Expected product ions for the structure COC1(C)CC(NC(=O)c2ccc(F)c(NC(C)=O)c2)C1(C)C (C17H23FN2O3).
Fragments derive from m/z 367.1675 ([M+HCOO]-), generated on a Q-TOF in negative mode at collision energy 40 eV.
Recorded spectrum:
**strong** 201.068, 229.098 [C13H13N2O2-], 301.154 [C17H21N2O3-], 301.160
**medium** 186.047, 228.089, 229.093, 269.126, 269.131, 301.165
**weak** 132.045 [C8H6NO-]
